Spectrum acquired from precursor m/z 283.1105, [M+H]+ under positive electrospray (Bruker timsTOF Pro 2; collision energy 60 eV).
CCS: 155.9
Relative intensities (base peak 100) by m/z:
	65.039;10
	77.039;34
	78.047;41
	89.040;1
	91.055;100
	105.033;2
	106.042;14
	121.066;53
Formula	C13H18N2O3S
Smiles	CCNC(=O)NC(=O)CSCc1cccc(OC)c1
